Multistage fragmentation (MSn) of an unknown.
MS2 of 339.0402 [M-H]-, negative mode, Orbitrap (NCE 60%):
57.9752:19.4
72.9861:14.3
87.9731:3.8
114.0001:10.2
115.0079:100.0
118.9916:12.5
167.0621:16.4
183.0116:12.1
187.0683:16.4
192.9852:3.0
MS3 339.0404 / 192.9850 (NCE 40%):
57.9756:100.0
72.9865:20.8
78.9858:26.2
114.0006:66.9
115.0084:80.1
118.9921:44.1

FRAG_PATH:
C10H13F2N4O3S2-, minus C7H8F2O gives C3H5N4O2S2-
Formula	C10H14F2N4O3S2
Smiles	CS(=O)(=O)Nc1nnc(NC(=O)C2CCCC(F)(F)C2)s1
Name	3,3-difluoro-N-(5-methanesulfonamido-1,3,4-thiadiazol-2-yl)cyclohexane-1-carboxamide
